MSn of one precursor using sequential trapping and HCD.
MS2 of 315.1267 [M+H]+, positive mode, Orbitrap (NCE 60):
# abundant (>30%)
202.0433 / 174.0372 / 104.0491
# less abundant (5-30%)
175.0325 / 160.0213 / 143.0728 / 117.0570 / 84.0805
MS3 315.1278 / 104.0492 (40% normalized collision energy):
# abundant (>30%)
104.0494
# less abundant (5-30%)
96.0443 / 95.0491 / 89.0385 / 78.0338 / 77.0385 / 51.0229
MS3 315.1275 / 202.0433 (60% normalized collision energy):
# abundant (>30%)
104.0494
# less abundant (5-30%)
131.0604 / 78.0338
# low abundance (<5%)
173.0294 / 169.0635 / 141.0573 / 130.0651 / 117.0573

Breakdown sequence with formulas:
C16H19N4OS+, minus C6H11NO gives C10H8N3S+
{"formula": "C16H18N4OS", "smiles": "C(Sc1ccc(-c2ccncc2)nn1)C(=O)N1CCCCC1"}
